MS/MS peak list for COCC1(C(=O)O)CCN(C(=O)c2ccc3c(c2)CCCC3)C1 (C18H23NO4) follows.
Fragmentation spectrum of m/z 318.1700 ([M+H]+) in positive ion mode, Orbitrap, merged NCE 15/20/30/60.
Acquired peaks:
91.0539  34 <C7H7+>
110.0600  4 <C6H8NO+>
116.0618  7 <C9H8+>
129.0695  9 <C10H9+>
131.0852  9 <C10H11+>
142.0863  4 <C7H12NO2+>
149.0957  14
159.0804  100 <C11H11O+>
318.1703  45 <C18H24NO4+>
